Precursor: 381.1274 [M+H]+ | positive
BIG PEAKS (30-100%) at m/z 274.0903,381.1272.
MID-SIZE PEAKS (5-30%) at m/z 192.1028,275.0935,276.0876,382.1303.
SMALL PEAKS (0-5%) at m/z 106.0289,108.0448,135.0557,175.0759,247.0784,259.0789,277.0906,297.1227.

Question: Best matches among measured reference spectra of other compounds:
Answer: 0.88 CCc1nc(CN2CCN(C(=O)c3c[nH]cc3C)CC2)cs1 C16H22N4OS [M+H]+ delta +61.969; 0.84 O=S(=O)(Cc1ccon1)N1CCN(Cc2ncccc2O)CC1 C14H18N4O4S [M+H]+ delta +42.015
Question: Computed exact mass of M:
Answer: 380.1195
Question: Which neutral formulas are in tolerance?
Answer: C19H14F2N6O (+1.1 ppm), C21H20N2O3S (+1.7 ppm), C14H21FN2O9 (-7.9 ppm), C20H19F3O4 (-9.0 ppm), C9H17F5N8OS (+9.2 ppm); 147 CHNOPSFCl formulas within 10 ppm
Question: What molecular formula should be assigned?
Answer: C21H20N2O3S
Question: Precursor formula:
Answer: C21H21N2O3S+
Question: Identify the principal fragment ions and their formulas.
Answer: 274.0903 C15H16NO2S+, 259.0789 C15H15O2S+, 192.1028 C11H14NO2+
Question: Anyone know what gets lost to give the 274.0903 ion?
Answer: C6H5NO
Question: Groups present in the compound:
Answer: amide, methoxy, benzene ring, pyridine, thiophene
Question: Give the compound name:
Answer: 6,7-dimethoxy-2-(pyridine-3-carbonyl)-1-(thiophen-2-yl)-1,2,3,4-tetrahydroisoquinoline
Question: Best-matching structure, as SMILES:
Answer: COc1cc2c(cc1OC)C(c1cccs1)N(C(=O)c1cccnc1)CC2
Question: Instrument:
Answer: Bruker timsTOF Pro 2
Question: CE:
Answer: 20 eV
Question: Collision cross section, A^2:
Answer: 197.3
